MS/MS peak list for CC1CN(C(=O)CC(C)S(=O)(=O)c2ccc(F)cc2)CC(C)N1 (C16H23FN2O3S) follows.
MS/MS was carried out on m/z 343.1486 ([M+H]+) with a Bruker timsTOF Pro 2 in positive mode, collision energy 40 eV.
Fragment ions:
m/z (Th)	rel_int	annotation
69.0341	2	C4H5O+
98.0968	9	C6H12N+
113.1076	4	C6H13N2+
115.0014	8	C5H4FS+
115.1232	63	C6H15N2+
126.0917	25	C7H12NO+
141.1026	7	C7H13N2O+
142.9967	100	C6H4FOS+
166.1229	12	C10H16NO+
183.1498	7	C10H19N2O+
